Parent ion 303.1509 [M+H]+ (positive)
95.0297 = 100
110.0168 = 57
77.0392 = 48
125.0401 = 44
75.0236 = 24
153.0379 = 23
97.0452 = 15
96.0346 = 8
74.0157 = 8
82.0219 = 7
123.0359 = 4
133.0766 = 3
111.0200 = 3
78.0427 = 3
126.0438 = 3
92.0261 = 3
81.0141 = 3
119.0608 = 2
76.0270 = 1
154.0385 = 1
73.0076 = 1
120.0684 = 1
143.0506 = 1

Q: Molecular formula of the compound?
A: C17H19FN2O2
Q: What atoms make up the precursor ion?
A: C17H20FN2O2+
Q: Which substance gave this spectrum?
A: N-[2-(dimethylamino)phenyl]-4-fluoro-3-methoxy-N-methylbenzamide
Q: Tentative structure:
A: COc1cc(C(=O)N(C)c2ccccc2N(C)C)ccc1F
Q: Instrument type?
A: Bruker timsTOF Pro 2
Q: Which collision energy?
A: 60 eV
Q: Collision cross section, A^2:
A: 170.8
